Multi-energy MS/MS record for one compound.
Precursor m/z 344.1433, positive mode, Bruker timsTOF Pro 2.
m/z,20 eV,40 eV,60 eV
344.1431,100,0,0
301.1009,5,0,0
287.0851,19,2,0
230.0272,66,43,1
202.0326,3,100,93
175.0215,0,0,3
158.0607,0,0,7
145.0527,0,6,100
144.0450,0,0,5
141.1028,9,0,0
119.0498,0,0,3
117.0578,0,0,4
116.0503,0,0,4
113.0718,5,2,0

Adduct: [M+H]+
Major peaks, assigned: 287.0851 C15H15N2O2S+, 230.0272 C12H8NO2S+, 202.0326 C11H8NOS+
What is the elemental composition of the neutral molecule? C18H21N3O2S
Tentative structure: c12cc(-c3ncc(C(=O)N4CCCN(C)CC4)s3)ccc1OCC2
